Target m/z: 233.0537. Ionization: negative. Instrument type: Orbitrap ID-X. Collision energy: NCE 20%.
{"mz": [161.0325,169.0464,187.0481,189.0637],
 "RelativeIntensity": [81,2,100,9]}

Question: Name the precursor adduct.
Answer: [M-H]-
Question: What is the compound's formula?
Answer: C9H9F3N2O2
Question: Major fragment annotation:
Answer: 189.0637 C8H8F3N2-; 187.0481 C8H6F3N2-; 161.0325 C6H4F3N2-
Question: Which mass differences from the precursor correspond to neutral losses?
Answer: CO2 (carbon dioxide) to 189.0637, CH2O2 (formic acid (or H2O + CO)) to 187.0481
Question: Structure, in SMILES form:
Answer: O=C(O)C1CCCn2cc(C(F)(F)F)nc21
